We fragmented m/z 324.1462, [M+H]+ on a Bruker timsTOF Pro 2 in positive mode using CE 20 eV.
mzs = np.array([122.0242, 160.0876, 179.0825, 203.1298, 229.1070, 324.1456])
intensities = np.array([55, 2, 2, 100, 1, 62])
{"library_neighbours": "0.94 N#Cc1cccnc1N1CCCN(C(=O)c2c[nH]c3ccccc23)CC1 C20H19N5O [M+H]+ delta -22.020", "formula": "C17H17N5O2", "precursor_ion": "C17H18N5O2+", "smiles": "N#Cc1cccnc1N1CCCN(C(=O)c2ccc(O)nc2)CC1"}
